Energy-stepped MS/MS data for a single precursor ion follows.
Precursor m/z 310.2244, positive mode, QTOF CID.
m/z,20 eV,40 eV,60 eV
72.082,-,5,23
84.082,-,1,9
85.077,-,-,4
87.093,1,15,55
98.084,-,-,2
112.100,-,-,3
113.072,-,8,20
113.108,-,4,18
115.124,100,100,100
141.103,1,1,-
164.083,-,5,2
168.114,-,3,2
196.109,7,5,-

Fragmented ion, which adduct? [M+H]+
Fragment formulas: 115.124 C6H15N2+; 113.108 C6H13N2+; 113.072 C5H9N2O+; 87.093 C4H11N2+; 72.082 C4H10N+
Provide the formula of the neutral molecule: C15H27N5O2
What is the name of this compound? N-[1-(2-methoxyethyl)-3,5-dimethyl-1H-pyrazol-4-yl]-4-methyl-1,4-diazepane-1-carboxamide
What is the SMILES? COCCn1nc(C)c(NC(=O)N2CCCN(C)CC2)c1C
